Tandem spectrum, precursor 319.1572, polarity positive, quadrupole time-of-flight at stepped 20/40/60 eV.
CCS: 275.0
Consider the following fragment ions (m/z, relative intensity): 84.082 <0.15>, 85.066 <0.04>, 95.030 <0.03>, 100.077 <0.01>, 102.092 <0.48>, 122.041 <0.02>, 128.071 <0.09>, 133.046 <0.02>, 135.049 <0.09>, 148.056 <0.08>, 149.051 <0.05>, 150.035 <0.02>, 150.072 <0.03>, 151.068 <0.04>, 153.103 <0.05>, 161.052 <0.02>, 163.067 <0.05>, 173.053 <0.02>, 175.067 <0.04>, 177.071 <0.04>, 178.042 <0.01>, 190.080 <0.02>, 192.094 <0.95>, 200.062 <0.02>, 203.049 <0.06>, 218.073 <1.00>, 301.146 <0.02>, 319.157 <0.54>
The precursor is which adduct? [M+H]+. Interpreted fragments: 218.073 C11H9FN3O+; 192.094 C10H11FN3+; 128.071 C6H10NO2+; 102.092 C5H12NO+; 84.082 C5H10N+. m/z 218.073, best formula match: C11H9FN3O+. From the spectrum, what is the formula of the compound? C16H19FN4O2. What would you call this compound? N-[5-(4-fluorophenyl)-1-methyl-1H-pyrazol-3-yl]-2-(hydroxymethyl)pyrrolidine-1-carboxamide. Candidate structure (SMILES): Cn1nc(NC(=O)N2CCCC2CO)cc1-c1ccc(F)cc1.
